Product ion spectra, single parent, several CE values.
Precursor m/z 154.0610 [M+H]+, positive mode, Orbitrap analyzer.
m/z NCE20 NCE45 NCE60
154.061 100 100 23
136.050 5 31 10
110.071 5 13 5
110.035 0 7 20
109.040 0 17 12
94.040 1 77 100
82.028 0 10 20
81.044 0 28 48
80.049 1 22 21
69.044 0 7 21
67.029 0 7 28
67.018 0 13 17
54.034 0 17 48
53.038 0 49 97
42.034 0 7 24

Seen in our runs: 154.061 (C6H8N3O2+) tops the low-energy scan, 94.040 (C4H4N3+) tops the high-energy scan.
{"fragments": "136.050 C6H6N3O+; 110.071 C5H8N3+; 110.035 C4H4N3O+; 109.040 C5H5N2O+; 94.040 C4H4N3+; 81.044 C4H5N2+; 69.044 C3H5N2+; 67.029 C3H3N2+", "formula": "C6H7N3O2", "smiles": "O=C(O)c1cnn2c1NCC2"}
